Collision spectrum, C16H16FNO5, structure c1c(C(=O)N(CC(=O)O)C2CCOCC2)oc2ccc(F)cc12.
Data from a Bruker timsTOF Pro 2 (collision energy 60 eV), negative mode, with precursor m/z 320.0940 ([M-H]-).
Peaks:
87.0243(2) [C7H3-]
89.0037(5)
95.0297(3)
101.0396(49) [C8H5-]
115.0188(29) [C8H3O-]
119.0303(2) [C8H4F-]
121.0462(16) [C8H6F-]
135.0254(100) [C8H4FO-]
137.0411(2) [C8H6FO-]
148.0334(5)
149.0412(19)
